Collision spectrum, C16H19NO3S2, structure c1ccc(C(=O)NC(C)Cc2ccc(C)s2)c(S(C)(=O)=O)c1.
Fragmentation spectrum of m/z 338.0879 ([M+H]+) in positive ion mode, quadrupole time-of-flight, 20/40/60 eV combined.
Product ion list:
MAJOR, above 30% of base peak:
183.0115 [C8H7O3S+]
MODERATE, 5-30%:
111.0269 [C6H7S+]; 139.0582 [C8H11S+]
MINOR, below 5%:
97.0112 [C5H5S+]; 104.0262 [C7H4O+]; 151.9931 [C7H4O2S+]; 226.0540 [C10H12NO3S+]; 338.0890 [C16H20NO3S2+]
CCS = 171.0
